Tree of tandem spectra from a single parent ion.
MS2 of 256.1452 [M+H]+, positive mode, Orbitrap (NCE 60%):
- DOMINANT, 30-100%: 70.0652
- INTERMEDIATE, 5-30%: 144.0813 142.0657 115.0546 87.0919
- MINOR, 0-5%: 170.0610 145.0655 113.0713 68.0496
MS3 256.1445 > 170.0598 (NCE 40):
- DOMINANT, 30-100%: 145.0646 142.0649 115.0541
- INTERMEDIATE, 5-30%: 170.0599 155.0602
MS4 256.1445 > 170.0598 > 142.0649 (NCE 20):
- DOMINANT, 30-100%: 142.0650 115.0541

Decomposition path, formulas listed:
C15H18N3O+ -(C4H10N2)-> C11H8NO+ -(CO)-> C10H8N+
Question: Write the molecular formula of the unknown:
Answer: C15H17N3O
Question: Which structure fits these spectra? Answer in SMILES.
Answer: O=C(Nc1cccc2ccccc12)NC1CCNC1
